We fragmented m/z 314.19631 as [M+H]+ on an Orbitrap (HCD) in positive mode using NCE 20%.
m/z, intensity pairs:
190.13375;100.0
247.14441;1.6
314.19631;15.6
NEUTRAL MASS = 313.1903
CANDIDATE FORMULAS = C13H28FNO6 (-3.3 ppm), C10H28N5O4P (+3.6 ppm), C17H23N5O (-3.9 ppm); 11 CHNOPSFCl formulas within 5 ppm
FORMULA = C17H23N5O
FRAGMENTS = 190.13375 C11H16N3+
RDBE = 9
GROUPS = piperidine; pyrimidine
SMILES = Cc1cc(N2CCC(COc3ncnc(C)c3C)CC2)ncn1
